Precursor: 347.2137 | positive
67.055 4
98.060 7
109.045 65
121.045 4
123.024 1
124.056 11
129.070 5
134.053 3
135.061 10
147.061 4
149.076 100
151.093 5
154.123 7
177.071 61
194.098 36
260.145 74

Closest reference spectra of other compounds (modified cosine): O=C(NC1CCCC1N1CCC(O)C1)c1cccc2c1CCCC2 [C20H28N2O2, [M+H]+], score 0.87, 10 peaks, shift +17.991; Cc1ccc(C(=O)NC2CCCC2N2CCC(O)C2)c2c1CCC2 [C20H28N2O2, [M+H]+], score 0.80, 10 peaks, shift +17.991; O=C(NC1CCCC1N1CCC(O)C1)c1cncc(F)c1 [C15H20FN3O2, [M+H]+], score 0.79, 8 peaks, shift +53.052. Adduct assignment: [M+H]+. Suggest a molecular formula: C20H27FN2O2. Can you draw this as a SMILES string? O=C(NC1CCCC1N1CCC(O)C1)C1(Cc2ccc(F)cc2)CC1. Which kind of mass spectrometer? Bruker timsTOF Pro 2. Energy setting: 40 eV. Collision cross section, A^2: 183.9.
